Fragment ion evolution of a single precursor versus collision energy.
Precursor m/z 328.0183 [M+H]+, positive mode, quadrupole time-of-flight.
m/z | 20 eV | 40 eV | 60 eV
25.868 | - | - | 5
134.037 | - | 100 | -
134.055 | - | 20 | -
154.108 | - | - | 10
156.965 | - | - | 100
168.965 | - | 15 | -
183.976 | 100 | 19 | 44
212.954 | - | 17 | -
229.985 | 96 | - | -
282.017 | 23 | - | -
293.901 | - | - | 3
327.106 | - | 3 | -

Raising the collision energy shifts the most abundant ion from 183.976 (C7H7BrN+) to 156.965 (C6H6Br+).
- Dominant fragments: 212.954 C8H6BrO2+, 183.976 C7H7BrN+, 168.965 C7H6Br+, 156.965 C6H6Br+, 134.037 C8H6O2+
- Anyone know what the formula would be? C13H14BrNO4
- What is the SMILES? O=C(NC(C(=O)O)c1ccccc1Br)C1CCOC1
- Structure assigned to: 2-(2-bromophenyl)-2-[(oxolan-3-yl)formamido]acetic acid
